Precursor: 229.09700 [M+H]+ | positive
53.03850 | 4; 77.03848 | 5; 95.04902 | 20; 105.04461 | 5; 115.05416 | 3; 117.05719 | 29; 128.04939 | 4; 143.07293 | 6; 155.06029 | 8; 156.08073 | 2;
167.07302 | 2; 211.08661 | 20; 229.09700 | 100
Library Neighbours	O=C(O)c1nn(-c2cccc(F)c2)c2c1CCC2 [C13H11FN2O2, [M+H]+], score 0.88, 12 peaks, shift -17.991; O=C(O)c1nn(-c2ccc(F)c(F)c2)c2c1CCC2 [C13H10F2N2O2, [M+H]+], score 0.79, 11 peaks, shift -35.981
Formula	C13H12N2O2
Fragments	211.08661 C13H11N2O+, 155.06029 C10H7N2+, 105.04461 C6H5N2+, 77.03848 C6H5+
Neutral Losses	H2O (water) to 211.08661
Rdbe	9
Smiles	O=C(O)c1nn(-c2ccccc2)c2c1CCC2
Instrument	Orbitrap ID-X
Collision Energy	merged NCE 20/60
